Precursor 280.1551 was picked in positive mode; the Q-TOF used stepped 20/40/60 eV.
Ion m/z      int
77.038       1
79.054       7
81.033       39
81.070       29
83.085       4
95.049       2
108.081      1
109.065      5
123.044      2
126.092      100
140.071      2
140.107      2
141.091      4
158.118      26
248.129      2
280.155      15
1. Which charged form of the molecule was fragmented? [M+H]+
2. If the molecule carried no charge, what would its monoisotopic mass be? 279.1471
3. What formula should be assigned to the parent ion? C15H22NO4+
4. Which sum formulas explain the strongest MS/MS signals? 126.092 C7H12NO+, 81.070 C6H9+, 81.033 C5H5O+
5. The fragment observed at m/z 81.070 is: C6H9+
6. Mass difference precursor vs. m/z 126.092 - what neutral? C8H10O3
7. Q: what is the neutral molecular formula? C15H21NO4
8. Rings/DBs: 6
9. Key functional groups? ester, amide, methoxy, furan
10. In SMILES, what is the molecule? COC(=O)C1CCCC(NC(=O)CCc2ccco2)C1
